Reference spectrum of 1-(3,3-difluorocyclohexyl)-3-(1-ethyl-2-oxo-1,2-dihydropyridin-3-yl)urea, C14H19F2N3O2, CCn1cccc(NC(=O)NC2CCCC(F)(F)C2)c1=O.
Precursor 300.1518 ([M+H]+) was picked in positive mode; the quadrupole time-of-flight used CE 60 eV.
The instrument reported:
TALL, above 30% of base peak: 93.0449; 111.0555; 137.0348 | MEDIUM, 5-30%: 139.0869; 119.0243; 110.0474; 91.0296; 81.0450; 109.0398; 99.0609; 79.0547; 82.0526 | SHORT, below 5%: 83.0611; 77.0392; 165.0663
